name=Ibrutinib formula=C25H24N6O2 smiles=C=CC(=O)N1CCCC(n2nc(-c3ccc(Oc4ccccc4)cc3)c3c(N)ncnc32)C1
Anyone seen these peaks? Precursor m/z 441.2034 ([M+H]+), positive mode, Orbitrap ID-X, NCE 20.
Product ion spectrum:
strong (>30%): 441.2030
medium (5-30%): 84.0803 138.0907 304.1188
